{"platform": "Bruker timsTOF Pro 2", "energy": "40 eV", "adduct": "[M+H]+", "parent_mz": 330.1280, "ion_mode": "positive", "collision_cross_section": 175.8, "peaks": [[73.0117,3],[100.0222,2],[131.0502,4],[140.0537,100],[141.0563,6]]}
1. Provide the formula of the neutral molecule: C17H19N3O2S
2. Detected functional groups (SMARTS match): urea, benzene ring, furan, thiazole
3. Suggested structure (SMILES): Cc1cnc(C(C)(C)NC(=O)NCc2cc3ccccc3o2)s1
